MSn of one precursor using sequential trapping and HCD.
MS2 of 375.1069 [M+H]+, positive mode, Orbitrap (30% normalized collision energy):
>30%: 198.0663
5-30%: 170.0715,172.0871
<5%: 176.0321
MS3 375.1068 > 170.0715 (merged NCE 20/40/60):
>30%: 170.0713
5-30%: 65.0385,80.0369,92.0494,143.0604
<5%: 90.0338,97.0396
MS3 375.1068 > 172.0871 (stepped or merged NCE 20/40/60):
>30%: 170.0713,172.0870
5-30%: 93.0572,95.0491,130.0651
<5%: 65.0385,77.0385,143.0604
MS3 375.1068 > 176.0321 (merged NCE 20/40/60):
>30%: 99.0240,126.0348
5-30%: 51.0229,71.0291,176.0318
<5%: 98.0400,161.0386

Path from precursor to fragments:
C18H14F3N4O2+ -(C8H6F3NO2)-> C10H8N3+
C18H14F3N4O2+ -(C8H4F3NO2)-> C10H10N3+
C18H14F3N4O2+ -(C11H9N3O)-> C7H5F3NO+
formula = C18H13F3N4O2
smiles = O=C(Nc1ccc(OC(F)F)cc1F)c1cccc(Nc2ncccn2)c1
